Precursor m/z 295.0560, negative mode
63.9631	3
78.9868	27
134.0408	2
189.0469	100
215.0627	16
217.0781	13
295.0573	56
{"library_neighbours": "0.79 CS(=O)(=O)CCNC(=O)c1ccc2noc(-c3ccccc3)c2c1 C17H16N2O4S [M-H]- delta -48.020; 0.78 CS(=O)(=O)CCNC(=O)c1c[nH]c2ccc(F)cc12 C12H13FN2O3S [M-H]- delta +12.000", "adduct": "[M-H]-", "formula": "C13H13FN2O3S", "smiles": "CS(=O)(=O)C1CN(C(=O)c2cc3c(F)cccc3[nH]2)C1", "instrument": "Bruker timsTOF Pro 2", "collision_energy": "20 eV", "ccs": "165.3"}
